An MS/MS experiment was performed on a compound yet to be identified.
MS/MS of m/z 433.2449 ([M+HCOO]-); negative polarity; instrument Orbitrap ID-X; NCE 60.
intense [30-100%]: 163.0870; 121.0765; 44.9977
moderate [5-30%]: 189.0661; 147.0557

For [M+HCOO]- the neutral molecule weighs 433.2449 - 44.9982 = 388.2467.
Note: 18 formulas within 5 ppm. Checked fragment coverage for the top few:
C15H33N8O2P +0.7 ppm, 92%
C19H34F2N4S -1.4 ppm, 92%
C21H32N4O3 -1.9 ppm, 100%
C14H29FN10O2 +2.1 ppm, 92%
C14H32N10OS -3.7 ppm, 92%
Final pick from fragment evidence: C21H32N4O3, at -1.9 ppm, RDBE 8.
Major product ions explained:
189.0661 C10H9N2O2-, loss of C12H24N2O3
163.0870 C9H11N2O-, loss of C13H22N2O4
147.0557 C8H7N2O-, loss of C14H26N2O4
121.0765 C7H9N2-, loss of C15H24N2O5
Assign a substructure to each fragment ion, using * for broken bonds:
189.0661 *C(=O)NCc1cccc(NC(C)=O)c1
163.0870 *NCc1cccc(NC(C)=O)c1
121.0765 *NCc1cccc(N*)c1
Assigned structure CC(=O)Nc1cccc(CNC(=O)NCC2(N3CCOCC3)CCCCC2)c1; molecular formula C21H32N4O3.
